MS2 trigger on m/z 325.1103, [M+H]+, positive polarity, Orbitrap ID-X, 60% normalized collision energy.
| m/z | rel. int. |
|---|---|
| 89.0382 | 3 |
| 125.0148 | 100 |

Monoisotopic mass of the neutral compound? 324.1029
Possible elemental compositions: C19H17ClN2O (+0.3 ppm), C10H19F3O8 (-0.6 ppm), C15H18FN2O3P (-2.7 ppm), C14H17ClF4N2 (+4.3 ppm); 33 CHNOPSFCl formulas within 5 ppm
What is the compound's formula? C19H17ClN2O
Suggested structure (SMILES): Cc1ccc(-c2ccc(=O)n(Cc3ccccc3Cl)n2)c(C)c1
